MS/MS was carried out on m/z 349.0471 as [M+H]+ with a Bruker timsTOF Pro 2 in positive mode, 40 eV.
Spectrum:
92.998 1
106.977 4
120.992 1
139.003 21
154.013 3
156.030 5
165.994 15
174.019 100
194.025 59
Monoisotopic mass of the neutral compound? 348.0392. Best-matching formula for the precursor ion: C13H12F3N2O4S+. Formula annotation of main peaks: 156.030 C6H6NO4+, 139.003 C6H3O4+. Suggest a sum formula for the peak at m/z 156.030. C6H6NO4+. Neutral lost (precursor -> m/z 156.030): C7H6F3NS. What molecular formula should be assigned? C13H11F3N2O4S. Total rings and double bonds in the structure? 8. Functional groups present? carboxylic acid, amide, furan, thiazole, trifluoromethyl. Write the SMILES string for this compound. CCC(NC(=O)c1cc(C(=O)O)co1)c1nc(C(F)(F)F)cs1.
